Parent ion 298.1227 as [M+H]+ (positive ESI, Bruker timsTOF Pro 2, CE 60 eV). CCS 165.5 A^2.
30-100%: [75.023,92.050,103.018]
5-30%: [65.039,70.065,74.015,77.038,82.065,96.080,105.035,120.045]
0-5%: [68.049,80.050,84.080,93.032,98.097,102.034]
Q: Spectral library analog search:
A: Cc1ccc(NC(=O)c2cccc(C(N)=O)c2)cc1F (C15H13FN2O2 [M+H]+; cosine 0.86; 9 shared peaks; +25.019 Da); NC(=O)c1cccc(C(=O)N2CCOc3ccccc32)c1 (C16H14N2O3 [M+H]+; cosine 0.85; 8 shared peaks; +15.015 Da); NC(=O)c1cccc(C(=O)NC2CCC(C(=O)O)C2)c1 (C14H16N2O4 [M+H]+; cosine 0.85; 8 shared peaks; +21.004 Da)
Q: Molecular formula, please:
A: C13H19N3O3S
Q: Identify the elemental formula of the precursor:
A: C13H20N3O3S+
Q: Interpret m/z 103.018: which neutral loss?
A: C6H17N3O2S
Q: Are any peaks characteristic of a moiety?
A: 105.035 = benzoyl, 77.038 = phenyl, 70.065 = pyrrolinium (proline/pyrrolidine immonium)
Q: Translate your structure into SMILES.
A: CNCC1CCCN1S(=O)(=O)c1cccc(C(N)=O)c1
Q: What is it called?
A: 3-({2-[(methylamino)methyl]pyrrolidin-1-yl}sulfonyl)benzamide
